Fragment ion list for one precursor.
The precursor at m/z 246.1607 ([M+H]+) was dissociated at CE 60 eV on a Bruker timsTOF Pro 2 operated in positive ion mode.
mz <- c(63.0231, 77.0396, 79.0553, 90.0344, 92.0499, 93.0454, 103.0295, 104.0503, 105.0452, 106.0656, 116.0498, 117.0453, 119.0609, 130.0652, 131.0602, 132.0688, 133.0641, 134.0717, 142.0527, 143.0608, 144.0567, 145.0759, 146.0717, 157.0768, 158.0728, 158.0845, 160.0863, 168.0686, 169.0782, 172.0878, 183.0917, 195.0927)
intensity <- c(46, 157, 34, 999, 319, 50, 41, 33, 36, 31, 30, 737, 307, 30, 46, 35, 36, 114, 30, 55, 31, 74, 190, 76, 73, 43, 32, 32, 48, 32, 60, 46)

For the [M+H]+ case the neutral comes to 246.1607 - 1.0073 = 245.1534 Da.
6 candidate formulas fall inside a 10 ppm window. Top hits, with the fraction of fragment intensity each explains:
C11H20FN3O2 -2.2 ppm, 7%
C14H19N3O +2.5 ppm, 89%
C12H24NO2P -4.3 ppm, 8%
C9H19F4N3 +7.8 ppm, 1%
C7H16FN9 +8.8 ppm, 31%
Looks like C14H19N3O is the answer: fragments fit, +2.5 ppm, RDBE 7.
Main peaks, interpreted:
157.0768 C10H9N2+, loss of C4H11NO
146.0717 C8H8N3+, loss of C6H12O
145.0759 C9H9N2+, loss of C5H11NO
134.0717 C7H8N3+, loss of C7H12O
119.0609 C7H7N2+, loss of C7H13NO
117.0453 C7H5N2+, loss of C7H15NO
92.0499 C6H6N+, loss of C8H14N2O
90.0344 C6H4N+, loss of C8H16N2O
77.0396 C6H5+, loss of C8H15N3O
Likely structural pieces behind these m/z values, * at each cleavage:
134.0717 *N(*)c1nc(C)ccc1C#N
119.0609 *c1nc(C)ccc1C#N
117.0453 *c1nc(C)ccc1C#N
92.0499 *c1ccc(C)nc1*
The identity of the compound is Cc1ccc(C#N)c(N2CCCCC(CO)C2)n1, formula C14H19N3O.
